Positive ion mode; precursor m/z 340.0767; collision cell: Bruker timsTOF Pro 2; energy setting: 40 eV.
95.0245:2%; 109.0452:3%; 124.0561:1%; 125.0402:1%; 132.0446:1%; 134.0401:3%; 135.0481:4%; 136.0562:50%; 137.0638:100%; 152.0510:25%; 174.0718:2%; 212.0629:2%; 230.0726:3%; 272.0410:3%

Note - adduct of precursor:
[M+H]+
What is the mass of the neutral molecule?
339.0689
Candidate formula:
C14H14FN3O4S
Interpreted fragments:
136.0562 C8H7FN+, 134.0401 C8H5FN+, 109.0452 C7H6F+
Motif-indicating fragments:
109.0452 = fluorobenzyl
Substructures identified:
ester, aniline nitrogen, sulfonamide, benzene ring, pyrazole, aryl fluoride
Identity:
ethyl 5-[(4-fluoro-2,3-dihydro-1H-indol-1-yl)sulfonyl]-1H-pyrazole-4-carboxylate
Structure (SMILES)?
CCOC(=O)c1cn[nH]c1S(=O)(=O)N1CCc2c(F)cccc21
